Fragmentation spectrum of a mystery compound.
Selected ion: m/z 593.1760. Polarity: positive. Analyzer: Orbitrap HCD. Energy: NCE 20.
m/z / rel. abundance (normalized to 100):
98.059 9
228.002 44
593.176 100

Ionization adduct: [M]+
Give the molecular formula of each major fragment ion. 228.002 C9H11BrNO+, 98.059 C5H8NO+
The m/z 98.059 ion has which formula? C5H8NO+
Product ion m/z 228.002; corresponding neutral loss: C21H23N3O3
Give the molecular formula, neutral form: C30H34BrN4O4+
List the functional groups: amide, carbamate, benzene ring, pyridine, aryl bromide
Best-matching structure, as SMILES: CCC[n+]1cc(Br)cc(C(=O)N(CCC(=O)NCCOC(=O)N2CCc3ccccc3C2)c2ccccc2)c1
